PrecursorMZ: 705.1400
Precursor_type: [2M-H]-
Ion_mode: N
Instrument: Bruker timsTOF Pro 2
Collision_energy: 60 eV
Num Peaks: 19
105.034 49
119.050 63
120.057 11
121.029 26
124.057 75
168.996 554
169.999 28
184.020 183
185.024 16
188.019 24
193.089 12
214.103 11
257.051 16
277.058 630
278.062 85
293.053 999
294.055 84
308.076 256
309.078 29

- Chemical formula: C16H16FNO5S
- formula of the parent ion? C32H31F2N2O10S2-
- Can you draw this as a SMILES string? COc1ccc(CC(=O)O)cc1S(=O)(=O)Nc1cc(C)ccc1F
